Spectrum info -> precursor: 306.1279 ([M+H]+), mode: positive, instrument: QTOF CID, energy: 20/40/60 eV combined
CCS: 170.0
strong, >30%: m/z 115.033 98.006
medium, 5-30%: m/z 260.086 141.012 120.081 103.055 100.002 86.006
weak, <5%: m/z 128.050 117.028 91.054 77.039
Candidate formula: C15H19N3O2S
Best-matching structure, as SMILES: c1csc(CNC(=O)NCC(OCC)c2ccccc2)n1
